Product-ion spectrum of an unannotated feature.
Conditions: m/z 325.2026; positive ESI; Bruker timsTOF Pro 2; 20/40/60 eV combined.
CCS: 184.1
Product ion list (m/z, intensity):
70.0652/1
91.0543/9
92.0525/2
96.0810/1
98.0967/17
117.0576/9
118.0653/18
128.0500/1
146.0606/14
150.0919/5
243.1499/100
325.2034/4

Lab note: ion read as [M+H]+, so M = 325.2026 - 1.0073 = 324.1953 Da.
Filtering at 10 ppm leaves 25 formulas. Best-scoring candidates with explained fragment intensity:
C11H26ClFN8 +0.1 ppm, 83%
C19H24N4O +1.0 ppm, 99%
C9H22F2N10O +2.2 ppm, 72%
C11H28N6O3S +3.0 ppm, 67%
best_formula=C19H24N4O ppm_error=+1.0 rdbe=10
Main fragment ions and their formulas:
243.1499 C15H19N2O+, loss of C4H6N2
146.0606 C9H8NO+, loss of C10H17N3
118.0653 C8H8N+, loss of C11H17N3O
98.0967 C6H12N+, loss of C13H13N3O
91.0543 C7H7+, loss of C12H18N4O
Substructures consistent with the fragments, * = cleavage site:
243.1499 *CC1CCCCN1C(=O)C1CC1c1cccnc1
146.0606 *C(=O)C1CC1c1cccnc1
118.0653 *C1CC1c1cccnc1
98.0967 *CC1CCCCN1*
The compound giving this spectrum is 3-(2-{2-[(4-methyl-1H-pyrazol-1-yl)methyl]piperidine-1-carbonyl}cyclopropyl)pyridine, C19H24N4O, SMILES Cc1cnn(CC2CCCCN2C(=O)C2CC2c2cccnc2)c1.
